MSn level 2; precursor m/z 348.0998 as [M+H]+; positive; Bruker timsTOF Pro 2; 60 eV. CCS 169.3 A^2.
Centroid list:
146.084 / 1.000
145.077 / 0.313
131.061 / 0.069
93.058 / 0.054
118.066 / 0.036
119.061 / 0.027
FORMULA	C14H16F3N3O2S
NAME	2-({5-methylimidazo[1,2-a]pyridin-2-yl}methanesulfinyl)-N-(2,2,2-trifluoroethyl)propanamide
SMILES	Cc1cccc2nc(CS(=O)C(C)C(=O)NCC(F)(F)F)cn12
